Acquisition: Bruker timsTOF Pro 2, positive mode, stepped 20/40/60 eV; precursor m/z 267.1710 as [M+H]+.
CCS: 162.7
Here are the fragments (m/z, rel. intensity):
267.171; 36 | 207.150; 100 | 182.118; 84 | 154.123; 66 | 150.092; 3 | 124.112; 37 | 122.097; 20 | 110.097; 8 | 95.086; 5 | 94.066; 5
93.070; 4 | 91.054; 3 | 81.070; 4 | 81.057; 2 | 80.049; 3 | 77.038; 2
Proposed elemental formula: C14H22N2O3. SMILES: C1CC1NC(=O)CN1CC2CCCC2C1C(=O)OC.
